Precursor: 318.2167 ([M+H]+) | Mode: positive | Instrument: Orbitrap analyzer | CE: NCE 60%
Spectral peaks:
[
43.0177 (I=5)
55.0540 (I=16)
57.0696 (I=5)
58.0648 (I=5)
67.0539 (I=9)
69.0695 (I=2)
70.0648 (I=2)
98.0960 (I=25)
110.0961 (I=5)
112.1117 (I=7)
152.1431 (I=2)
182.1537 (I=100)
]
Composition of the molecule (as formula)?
C18H27N3O2
Inferred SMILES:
c1nc(OCC2CCN(CC3CCOC3)CC2)cc(C2CC2)n1
